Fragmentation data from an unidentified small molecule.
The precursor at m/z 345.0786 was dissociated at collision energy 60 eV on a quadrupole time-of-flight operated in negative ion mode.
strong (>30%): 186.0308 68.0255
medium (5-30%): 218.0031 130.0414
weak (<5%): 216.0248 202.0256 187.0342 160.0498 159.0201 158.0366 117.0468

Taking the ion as [M-H]-, the neutral mass is 345.0786 + 1.0073 = 346.0859 Da.
Even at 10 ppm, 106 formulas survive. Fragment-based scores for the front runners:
C11H15FN6O4S -0.2 ppm, 100%
C14H11F5N4O +1.7 ppm, 100%
C14H14N6O3S +3.1 ppm, 100%
Coverage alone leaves C14H14N6O3S and C14H11F5N4O tied. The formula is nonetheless C14H14N6O3S (+3.1 ppm, RDBE 11).
Assigned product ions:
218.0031 C9H4N3O2S-, loss of C5H9N3O
202.0256 C9H4N3O3-, loss of C5H9N3S
186.0308 C9H4N3O2-, loss of C5H9N3OS
130.0414 C7H4N3-, loss of C7H9N3O3S
68.0255 C2H2N3-, loss of C12H11N3O3S
Assign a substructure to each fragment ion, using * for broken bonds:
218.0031 *Sc1nc2nc(C)cc(C(*)=O)c2c(=O)[nH]1
186.0308 *C(=O)c1cc(C)nc2nc(*)[nH]c(=O)c12
68.0255 *n1cncn1
Best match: COC(=O)c1cc(C)nc2nc(SCCn3cncn3)[nH]c(=O)c12 [C14H14N6O3S]
